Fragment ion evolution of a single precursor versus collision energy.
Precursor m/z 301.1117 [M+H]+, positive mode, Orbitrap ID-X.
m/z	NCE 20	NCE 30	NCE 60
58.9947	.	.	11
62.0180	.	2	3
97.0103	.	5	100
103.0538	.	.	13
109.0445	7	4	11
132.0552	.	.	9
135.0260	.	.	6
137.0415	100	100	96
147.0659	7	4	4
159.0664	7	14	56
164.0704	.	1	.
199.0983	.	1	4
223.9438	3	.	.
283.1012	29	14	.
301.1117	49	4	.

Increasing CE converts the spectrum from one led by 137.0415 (C8H9S+) to one led by 97.0103 (C5H5S+).
Question: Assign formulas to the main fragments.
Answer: 283.1012 C15H15N4S+, 159.0664 C8H7N4+, 137.0415 C8H9S+, 97.0103 C5H5S+
Question: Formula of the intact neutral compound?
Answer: C15H16N4OS
Question: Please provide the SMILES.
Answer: CC(O)(CNc1ncnc2cnccc12)Cc1ccsc1
